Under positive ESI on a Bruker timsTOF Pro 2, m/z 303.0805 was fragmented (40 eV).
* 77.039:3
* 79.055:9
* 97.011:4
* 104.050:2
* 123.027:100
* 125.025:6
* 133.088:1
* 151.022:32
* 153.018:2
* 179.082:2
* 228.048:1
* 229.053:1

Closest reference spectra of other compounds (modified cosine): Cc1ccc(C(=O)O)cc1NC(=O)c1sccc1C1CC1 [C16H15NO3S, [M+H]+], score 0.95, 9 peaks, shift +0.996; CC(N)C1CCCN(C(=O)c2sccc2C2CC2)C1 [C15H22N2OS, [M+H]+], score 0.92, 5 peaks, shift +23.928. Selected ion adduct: [M+H]+. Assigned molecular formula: C15H14N2O3S. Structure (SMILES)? Cc1ccc(NC(=O)c2sccc2C2CC2)cc1[N+](=O)[O-].
